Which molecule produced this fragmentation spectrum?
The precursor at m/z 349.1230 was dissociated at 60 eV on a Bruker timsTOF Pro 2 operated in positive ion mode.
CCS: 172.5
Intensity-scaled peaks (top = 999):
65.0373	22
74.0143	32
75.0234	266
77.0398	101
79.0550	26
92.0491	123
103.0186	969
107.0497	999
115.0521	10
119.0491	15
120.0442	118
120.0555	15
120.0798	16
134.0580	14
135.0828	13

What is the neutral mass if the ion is [M+H]+? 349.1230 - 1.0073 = 348.1157 Da.
Accurate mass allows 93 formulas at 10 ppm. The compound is C17H20N2O4S (+3.9 ppm, 9 rings plus double bonds).
Sub-formulas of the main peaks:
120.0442 C7H6NO+, loss of C10H15NO3S
107.0497 C7H7O+, loss of C10H14N2O3S; hydroxybenzyl
103.0186 C7H3O+, loss of C10H18N2O3S
92.0491 C6H6N+, loss of C11H15NO4S
77.0398 C6H5+, loss of C11H16N2O4S; phenyl
75.0234 C6H3+, loss of C11H18N2O4S
74.0143 C6H2+, loss of C11H19N2O4S
Pieces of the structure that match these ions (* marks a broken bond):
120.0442 *c1ccc(C(N)=O)cc1
103.0186 *C(=O)c1ccc(*)cc1
It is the C17H20N2O4S compound drawn as CCOc1ccc(CN(C)S(=O)(=O)c2ccc(C(N)=O)cc2)cc1.
